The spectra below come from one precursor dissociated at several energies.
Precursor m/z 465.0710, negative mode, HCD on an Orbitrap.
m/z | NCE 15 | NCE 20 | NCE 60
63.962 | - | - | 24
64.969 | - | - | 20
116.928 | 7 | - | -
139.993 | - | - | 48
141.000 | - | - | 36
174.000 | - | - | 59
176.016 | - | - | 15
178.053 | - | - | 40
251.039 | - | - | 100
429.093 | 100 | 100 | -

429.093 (C21H21N2O4S2-) dominates at low energy and 251.039 (C12H11O4S-) at high energy.
- Adduct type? [M+Cl]-
- What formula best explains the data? C21H22N2O4S2
- Which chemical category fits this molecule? Benzenoids > Benzene and substituted derivatives > Benzenesulfonamides
- Which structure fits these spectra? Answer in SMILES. c1cc(NC(=O)c2ccc(S(=O)(=O)N(C)CC3CCCO3)cc2)cc2ccsc12
